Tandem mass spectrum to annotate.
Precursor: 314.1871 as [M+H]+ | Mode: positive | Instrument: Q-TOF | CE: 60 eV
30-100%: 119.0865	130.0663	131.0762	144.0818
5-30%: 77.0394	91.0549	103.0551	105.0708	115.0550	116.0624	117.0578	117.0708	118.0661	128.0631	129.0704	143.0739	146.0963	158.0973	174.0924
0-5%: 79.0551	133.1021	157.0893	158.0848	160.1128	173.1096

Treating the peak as [M+H]+ leaves a neutral of 314.1871 - 1.0073 = 313.1798 Da.
Mass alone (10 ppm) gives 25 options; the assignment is C18H23N3O2, error +2.5 ppm, RDBE 9.
Main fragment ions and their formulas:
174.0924 C11H12NO+, loss of C7H12N2O
158.0973 C11H12N+, loss of C7H12N2O2
144.0818 C10H10N+, loss of C8H14N2O2
130.0663 C9H8N+, loss of C9H16N2O2
119.0865 C9H11+, loss of C9H13N3O2
117.0708 C9H9+, loss of C9H15N3O2
115.0550 C9H7+, loss of C9H17N3O2
105.0708 C8H9+, loss of C10H15N3O2
91.0549 C7H7+, loss of C11H17N3O2; benzyl/tropylium
Candidate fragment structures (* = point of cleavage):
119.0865 *C(*)c1ccc(CC)cc1
117.0708 *C(*)c1ccc(CC)cc1
115.0550 *C(*)c1ccc(CC)cc1
105.0708 *c1ccc(CC)cc1
Verdict: CCc1ccc(C2CN(Cc3noc(C4CC4)n3)CCO2)cc1 (formula C18H23N3O2).
